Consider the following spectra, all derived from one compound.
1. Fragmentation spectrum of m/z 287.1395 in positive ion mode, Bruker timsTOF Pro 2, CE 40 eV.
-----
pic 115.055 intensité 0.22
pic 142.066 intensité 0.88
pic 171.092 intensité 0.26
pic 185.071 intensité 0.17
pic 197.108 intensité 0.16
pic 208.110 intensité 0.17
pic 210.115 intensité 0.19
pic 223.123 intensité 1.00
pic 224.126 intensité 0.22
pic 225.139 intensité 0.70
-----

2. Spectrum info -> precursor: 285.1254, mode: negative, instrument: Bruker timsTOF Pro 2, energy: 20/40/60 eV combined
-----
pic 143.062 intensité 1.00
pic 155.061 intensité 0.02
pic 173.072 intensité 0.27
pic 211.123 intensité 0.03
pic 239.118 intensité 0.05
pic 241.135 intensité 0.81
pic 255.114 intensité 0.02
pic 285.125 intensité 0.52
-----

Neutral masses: 286.1322 from 287.1395 as [M+H]+, 286.1327 from 285.1254 as [M-H]-.
Formula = C16H18N2O3
Fragments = from the [M+H]+ precursor, 225.139 C15H17N2+; 223.123 C15H15N2+; 185.071 C11H9N2O+; 171.092 C11H11N2+; 142.066 C10H8N+
Smiles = CC1(C(=O)O)CCN(c2nc3ccccc3cc2CO)C1
